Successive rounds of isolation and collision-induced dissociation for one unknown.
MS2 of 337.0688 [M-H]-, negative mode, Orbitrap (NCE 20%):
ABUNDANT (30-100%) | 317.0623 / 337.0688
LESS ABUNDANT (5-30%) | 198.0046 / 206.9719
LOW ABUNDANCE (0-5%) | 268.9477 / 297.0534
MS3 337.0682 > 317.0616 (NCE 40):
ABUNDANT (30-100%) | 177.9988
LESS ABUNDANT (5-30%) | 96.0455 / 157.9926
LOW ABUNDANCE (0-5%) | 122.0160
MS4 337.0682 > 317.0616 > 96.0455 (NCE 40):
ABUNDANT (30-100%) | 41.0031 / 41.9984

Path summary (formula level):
C12H13ClF3N4O2- -(FH)-> C12H12ClF2N4O2- -(C7H6ClF2N3O)-> C5H6NO-
What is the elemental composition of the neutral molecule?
C12H14ClF3N4O2
2D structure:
O=C(CC1CCCC(=O)N1)Nc1nn(CC(F)(F)F)cc1Cl
